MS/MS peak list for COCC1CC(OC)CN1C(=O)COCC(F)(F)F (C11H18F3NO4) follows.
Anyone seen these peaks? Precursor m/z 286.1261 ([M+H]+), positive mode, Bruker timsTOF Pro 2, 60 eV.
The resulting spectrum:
strong (>30%): 82.065 [C5H8N+] 83.011 [C2H2F3+] 113.021 [C3H4F3O+]
medium (5-30%): 67.042 [C4H5N+] 67.054 [C5H7+] 71.050 [C4H7O+] 80.050 94.066 114.091 [C6H12NO+]
weak (<5%): 65.039 68.050 [C4H6N+] 70.065 [C4H8N+] 81.033 [C5H5O+] 93.057 [C6H7N+] 96.081 [C6H10N+] 97.064 [C6H9O+]
Collision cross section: 153.7
